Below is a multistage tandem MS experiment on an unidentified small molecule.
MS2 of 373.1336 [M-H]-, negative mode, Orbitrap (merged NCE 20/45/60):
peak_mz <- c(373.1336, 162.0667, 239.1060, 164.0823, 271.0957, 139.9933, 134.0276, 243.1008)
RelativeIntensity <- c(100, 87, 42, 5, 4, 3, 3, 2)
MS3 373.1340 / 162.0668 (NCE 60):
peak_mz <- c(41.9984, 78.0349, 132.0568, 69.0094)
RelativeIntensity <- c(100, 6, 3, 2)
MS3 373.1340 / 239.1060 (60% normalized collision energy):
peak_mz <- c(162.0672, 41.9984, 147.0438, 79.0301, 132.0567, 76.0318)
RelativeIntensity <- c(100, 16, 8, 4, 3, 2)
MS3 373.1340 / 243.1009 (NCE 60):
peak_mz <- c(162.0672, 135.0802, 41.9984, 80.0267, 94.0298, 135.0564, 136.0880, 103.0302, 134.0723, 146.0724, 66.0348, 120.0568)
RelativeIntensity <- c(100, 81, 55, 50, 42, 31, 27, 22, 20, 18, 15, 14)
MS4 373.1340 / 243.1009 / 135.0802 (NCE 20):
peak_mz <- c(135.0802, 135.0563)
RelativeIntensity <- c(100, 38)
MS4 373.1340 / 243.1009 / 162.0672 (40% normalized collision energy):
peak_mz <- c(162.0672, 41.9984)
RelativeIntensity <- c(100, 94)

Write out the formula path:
C18H21N4O3S-, minus C10H13NO2S gives C8H8N3O-
C18H21N4O3S-, minus C4H8NO2S gives C14H13N3O-
1. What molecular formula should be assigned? C18H22N4O3S
2. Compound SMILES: Cc1c(NC(=O)c2ccc(S(=O)(=O)N3CCCC3)cc2)n[nH]c1C1CC1
